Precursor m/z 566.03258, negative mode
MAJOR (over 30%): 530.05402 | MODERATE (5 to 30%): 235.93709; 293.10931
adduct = [M+Cl]-
formula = C21H21F3IN3O2
neutral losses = ClH (hydrogen chloride) to 530.05402
class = Benzoic acids and derivatives
smiles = O=C(c1ccc(F)c(F)c1Nc1ccc(I)cc1F)N1CC(O)(C2CCCCN2)C1
name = Cobimetinib
instrument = Orbitrap ID-X
collision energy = 15% (normalized)
